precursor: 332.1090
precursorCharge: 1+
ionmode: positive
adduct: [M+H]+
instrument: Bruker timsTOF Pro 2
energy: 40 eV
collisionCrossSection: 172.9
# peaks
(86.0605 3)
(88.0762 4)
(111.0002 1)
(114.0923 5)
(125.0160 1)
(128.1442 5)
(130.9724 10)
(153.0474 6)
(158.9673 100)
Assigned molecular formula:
C15H22ClNO3S
What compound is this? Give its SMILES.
CC(C)C(C)NC(=O)C(C)(C)S(=O)(=O)c1ccc(Cl)cc1
